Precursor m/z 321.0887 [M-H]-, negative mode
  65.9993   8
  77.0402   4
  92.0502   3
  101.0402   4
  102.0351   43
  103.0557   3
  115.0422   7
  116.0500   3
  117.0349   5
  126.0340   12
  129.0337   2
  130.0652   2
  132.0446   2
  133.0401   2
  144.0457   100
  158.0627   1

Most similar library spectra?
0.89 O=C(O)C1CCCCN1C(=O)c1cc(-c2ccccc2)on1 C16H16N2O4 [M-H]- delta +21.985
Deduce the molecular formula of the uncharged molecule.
C18H14N2O4
Top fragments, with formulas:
144.0457 C9H6NO-; 126.0340 C9H4N-; 102.0351 C7H4N-
What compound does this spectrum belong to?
3-[2-(5-phenyl-1,2-oxazol-3-yl)acetamido]benzoic acid
Best-matching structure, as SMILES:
O=C(Cc1cc(-c2ccccc2)on1)Nc1cccc(C(=O)O)c1
Which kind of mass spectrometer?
Bruker timsTOF Pro 2
CE:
60 eV
CCS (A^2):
175.3
